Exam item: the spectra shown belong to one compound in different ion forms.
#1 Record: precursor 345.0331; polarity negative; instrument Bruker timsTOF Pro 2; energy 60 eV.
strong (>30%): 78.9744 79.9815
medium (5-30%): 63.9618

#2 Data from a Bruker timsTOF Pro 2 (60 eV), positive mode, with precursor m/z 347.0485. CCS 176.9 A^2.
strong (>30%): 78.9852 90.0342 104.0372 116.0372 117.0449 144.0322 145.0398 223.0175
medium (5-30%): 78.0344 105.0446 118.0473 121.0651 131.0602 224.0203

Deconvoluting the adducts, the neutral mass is 346.0404 from 345.0331 as [M-H]-, 346.0412 from 347.0485 as [M+H]+.
{"formula": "C11H14N4O5S2", "fragments": "from the [M-H]- precursor, 79.9815 H2NO2S-, 78.9744 HNO2S-, 63.9618 O2S-", "smiles": "CS(=O)(=O)c1nc(C(=O)NCCS(N)(=O)=O)c2ccccn12"}
